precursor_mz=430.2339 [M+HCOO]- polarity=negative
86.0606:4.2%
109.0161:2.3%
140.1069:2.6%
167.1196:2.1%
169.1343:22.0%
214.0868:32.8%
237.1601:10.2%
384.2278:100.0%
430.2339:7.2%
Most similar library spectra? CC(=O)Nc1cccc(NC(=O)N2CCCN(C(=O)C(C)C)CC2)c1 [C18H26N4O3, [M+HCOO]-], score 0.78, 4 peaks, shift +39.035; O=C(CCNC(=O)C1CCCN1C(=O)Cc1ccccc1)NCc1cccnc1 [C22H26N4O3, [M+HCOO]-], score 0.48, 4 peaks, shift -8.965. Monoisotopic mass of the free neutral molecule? 385.2365. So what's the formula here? C22H31N3O3. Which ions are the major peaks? 384.2278 C22H30N3O3-; 237.1601 C13H21N2O2-; 214.0868 C13H12NO2-; 169.1343 C9H17N2O-; 86.0606 C4H8NO-. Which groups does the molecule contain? amide, lactam, benzene ring, piperidine. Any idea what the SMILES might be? C1CC(NC(=O)C(C)C)CCN1C(=O)C1CC(=O)N(Cc2ccc(C)cc2)C1. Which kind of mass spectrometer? Bruker timsTOF Pro 2. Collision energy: stepped 20/40/60 eV. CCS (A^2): 209.5.
